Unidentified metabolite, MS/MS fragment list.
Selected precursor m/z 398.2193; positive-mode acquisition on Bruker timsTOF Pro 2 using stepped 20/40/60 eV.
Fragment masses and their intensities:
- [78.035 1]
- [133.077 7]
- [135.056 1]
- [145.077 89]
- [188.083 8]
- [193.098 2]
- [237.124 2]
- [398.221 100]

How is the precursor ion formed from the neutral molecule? [M+H]+
Based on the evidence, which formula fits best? C21H27N5O3
Annotation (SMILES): COCCn1nc2c(c1C(=O)NCc1c(C)nc3ccccn13)CC(C)OC2C
